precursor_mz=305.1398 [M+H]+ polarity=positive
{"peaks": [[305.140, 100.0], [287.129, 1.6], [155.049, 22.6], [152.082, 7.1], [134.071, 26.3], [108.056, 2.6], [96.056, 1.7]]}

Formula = C18H16N4O
Fragments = 155.049 C11H7O+, 134.071 C7H8N3+
Smiles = O=C(c1cccc2ccccc12)N1CC(Nc2ncccn2)C1
Instrument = Orbitrap ID-X
Collision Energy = 20% (normalized)
